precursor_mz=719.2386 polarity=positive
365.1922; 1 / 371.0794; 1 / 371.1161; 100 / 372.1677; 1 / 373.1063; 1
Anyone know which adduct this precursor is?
[2M+Na]+
Mass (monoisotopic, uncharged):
348.1256
Molecular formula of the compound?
C16H20N4O3S
Instrument:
Bruker timsTOF Pro 2
CE:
20 eV
Collision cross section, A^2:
255.1
